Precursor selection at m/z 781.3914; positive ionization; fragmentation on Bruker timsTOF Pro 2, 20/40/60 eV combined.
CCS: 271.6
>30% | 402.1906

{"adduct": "[2M+Na]+", "neutral_mass": "379.2008", "formula": "C21H25N5O2"}
